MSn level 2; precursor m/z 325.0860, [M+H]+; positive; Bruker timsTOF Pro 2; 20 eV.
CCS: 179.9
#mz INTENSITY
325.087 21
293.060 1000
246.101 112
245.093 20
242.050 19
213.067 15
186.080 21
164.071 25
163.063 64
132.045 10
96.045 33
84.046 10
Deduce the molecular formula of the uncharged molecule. C14H16N2O5S. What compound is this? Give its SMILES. COC(=O)c1ccc(N(Cc2cc(C)no2)S(C)(=O)=O)cc1.
